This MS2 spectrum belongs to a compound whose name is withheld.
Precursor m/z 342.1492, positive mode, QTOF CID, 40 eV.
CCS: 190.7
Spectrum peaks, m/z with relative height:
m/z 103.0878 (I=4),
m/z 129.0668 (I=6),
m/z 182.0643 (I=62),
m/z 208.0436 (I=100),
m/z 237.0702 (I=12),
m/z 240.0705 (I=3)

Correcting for [M+H]+, the parent compound comes out at 342.1492 - 1.0073 = 341.1419 Da.
Mass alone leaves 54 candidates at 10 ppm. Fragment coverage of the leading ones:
C14H21FN5O2P +0.7 ppm, 99%
C13H17F2N7O2 +2.2 ppm, 100%
C15H23N3O4S +2.9 ppm, 100%
C9H24N7O3PS +5.9 ppm, 100%
C12H21F2N3O6 +6.1 ppm, 100%
Equal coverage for C15H23N3O4S and C13H17F2N7O2 in the MS/MS; the formula we report is C15H23N3O4S (+2.9 ppm, RDBE 6).
Interpretation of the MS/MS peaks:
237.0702 C11H13N2O2S+, loss of C4H11NO2
208.0436 C10H10NO2S+, loss of C5H14N2O2
182.0643 C9H12NOS+, loss of C6H12N2O3
129.0668 C5H9N2O2+, loss of C10H15NO2S
103.0878 C4H11N2O+, loss of C11H13NO3S
Fragment-to-structure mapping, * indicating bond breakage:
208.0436 *C(=O)Nc1sc(C(C)(C)C)cc1C(*)=O
129.0668 *C(=O)NCC(=O)NCC
103.0878 *NCC(=O)NCC
Taken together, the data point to CCNC(=O)CNC(=O)Nc1sc(C(C)(C)C)cc1C(=O)OC (C15H23N3O4S).
